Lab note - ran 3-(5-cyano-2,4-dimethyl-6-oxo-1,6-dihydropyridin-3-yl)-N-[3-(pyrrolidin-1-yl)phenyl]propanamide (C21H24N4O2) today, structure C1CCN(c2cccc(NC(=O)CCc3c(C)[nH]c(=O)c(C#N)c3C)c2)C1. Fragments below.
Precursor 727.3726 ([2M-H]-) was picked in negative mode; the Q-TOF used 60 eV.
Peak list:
m/z 147.056 intensidad 3
m/z 159.056 intensidad 5
m/z 161.109 intensidad 4
m/z 201.067 intensidad 42
m/z 363.183 intensidad 100
